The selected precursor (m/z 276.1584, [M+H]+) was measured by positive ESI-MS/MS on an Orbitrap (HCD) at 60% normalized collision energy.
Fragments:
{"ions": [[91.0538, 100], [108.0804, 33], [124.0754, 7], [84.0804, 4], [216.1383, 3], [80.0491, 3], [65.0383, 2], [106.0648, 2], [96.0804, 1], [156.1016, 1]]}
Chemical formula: C16H21NO3
So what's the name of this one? Methyl (2R,7aR)-2-(benzyloxy)tetrahydro-1H-pyrrolizine-7a(5H)-carboxylate
Top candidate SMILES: COC(=O)C12CCCN1CC(OCc1ccccc1)C2
